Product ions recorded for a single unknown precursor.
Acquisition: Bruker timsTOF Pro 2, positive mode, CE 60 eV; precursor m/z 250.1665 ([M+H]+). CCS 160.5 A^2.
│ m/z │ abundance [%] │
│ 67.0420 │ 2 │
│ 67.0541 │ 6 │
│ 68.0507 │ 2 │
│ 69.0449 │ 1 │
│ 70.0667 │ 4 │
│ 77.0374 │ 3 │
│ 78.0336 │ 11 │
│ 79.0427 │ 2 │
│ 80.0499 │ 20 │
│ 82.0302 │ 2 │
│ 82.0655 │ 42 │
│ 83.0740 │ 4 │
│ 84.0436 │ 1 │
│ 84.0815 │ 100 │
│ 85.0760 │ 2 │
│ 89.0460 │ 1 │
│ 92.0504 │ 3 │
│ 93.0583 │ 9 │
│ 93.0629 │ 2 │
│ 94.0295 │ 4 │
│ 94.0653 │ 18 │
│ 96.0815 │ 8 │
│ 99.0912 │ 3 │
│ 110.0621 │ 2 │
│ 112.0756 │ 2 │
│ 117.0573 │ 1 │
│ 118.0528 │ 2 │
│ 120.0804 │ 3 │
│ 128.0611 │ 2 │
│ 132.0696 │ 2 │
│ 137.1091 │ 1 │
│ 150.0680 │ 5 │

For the [M+H]+ case the neutral comes to 250.1665 - 1.0073 = 249.1592 Da.
Candidates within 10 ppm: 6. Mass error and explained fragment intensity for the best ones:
C12H19N5O +1.1 ppm, 98%
C9H20FN5O2 -3.5 ppm, 74%
C10H24N3O2P -5.6 ppm, 73%
Final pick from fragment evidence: C12H19N5O, at +1.1 ppm, RDBE 6.
Interpretation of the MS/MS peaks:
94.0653 C6H8N+, loss of C6H12N4O
84.0815 C5H10N+, loss of C7H10N4O; tetrahydropyridinium (piperidine type)
82.0655 C5H8N+, loss of C7H12N4O
80.0499 C5H6N+, loss of C7H14N4O
78.0336 C5H4N+, loss of C7H16N4O
Pretty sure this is 1-(3-aminopiperidin-1-yl)-2-(4-cyclopropyl-1H-1,2,3-triazol-1-yl)ethan-1-one, C12H19N5O, SMILES C1(c2cn(CC(=O)N3CCCC(N)C3)nn2)CC1.
